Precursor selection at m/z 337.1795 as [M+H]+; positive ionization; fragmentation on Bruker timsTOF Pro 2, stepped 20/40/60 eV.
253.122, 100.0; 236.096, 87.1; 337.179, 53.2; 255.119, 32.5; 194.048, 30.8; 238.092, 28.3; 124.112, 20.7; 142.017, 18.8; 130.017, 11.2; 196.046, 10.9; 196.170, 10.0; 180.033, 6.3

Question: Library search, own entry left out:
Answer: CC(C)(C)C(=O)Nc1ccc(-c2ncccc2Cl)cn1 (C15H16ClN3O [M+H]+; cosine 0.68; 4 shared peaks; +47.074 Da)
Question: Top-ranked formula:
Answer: C17H25ClN4O
Question: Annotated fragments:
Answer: 253.122 C12H18ClN4+; 236.096 C12H15ClN3+; 194.048 C9H9ClN3+; 142.017 C5H5ClN3+; 124.112 C8H14N+
Question: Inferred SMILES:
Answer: CCC(C)C(=O)NC1(C2CCN(c3ncc(Cl)cn3)CC2)CC1
